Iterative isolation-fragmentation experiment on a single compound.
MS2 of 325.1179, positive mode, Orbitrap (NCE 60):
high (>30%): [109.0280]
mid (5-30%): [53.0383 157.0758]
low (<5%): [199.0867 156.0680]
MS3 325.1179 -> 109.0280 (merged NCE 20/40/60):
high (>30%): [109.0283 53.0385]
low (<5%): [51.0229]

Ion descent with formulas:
C18H17N2O4+ -(C12H12N2O2)-> C6H5O2+
1. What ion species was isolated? [M+H]+
2. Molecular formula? C18H16N2O4
3. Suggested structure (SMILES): Cc1ccc(C(=O)Nc2ccccc2NC(=O)c2ccc(C)o2)o1
